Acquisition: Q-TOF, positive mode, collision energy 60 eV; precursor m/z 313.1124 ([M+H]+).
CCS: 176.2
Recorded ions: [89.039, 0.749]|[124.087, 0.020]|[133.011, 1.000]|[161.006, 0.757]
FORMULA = C16H16N4OS
SMILES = CCc1nnc2n1CCN(C(=O)c1cc3ccccc3s1)C2
NAME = 7-(1-benzothiophene-2-carbonyl)-3-ethyl-5H,6H,7H,8H-[1,2,4]triazolo[4,3-a]pyrazine
